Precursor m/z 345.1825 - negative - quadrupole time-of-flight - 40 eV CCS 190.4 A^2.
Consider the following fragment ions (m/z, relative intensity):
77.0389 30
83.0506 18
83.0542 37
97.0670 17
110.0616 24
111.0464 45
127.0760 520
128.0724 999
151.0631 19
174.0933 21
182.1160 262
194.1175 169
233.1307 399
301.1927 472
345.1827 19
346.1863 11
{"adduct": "[M-H]-", "formula": "C19H26N2O4", "fragments": "301.1927 C18H25N2O2-; 233.1307 C13H17N2O2-; 194.1175 C11H16NO2-; 128.0724 C6H10NO2-; 127.0760 C7H11O2-; 111.0464 C6H7O2-; 77.0389 C6H5-", "neutral_losses": "CO2 (carbon dioxide) to 301.1927", "smiles": "C(=O)(NC1(C(=O)O)CCCN(Cc2ccccc2)C1)C1CCCCO1"}
